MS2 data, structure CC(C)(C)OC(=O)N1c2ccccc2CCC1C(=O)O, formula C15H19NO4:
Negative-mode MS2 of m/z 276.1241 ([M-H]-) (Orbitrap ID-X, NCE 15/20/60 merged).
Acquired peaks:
52.019 (596, C3H2N-), 57.034 (311, C3H5O-), 73.065 (248, C4H9O-), 128.050 (120, C9H6N-), 130.066 (999, C9H8N-), 144.045 (49, C9H6NO-), 146.061 (179, C9H8NO-), 158.060 (326, C10H8NO-), 174.055 (88, C10H8NO2-), 176.071 (806, C10H10NO2-), 202.050 (838, C11H8NO3-), 232.134 (431, C14H18NO2-), 276.124 (390, C15H18NO4-)
